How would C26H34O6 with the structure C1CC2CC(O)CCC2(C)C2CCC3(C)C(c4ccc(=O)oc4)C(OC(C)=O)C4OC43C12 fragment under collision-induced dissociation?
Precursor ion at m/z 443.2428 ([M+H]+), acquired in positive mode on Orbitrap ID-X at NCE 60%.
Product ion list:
STRONG [above 30% of base peak]:
67.054 / 79.054 / 81.070 / 91.054 / 93.070 / 95.049 / 95.085 / 105.070 / 107.085 / 109.028 / 119.085 / 145.101
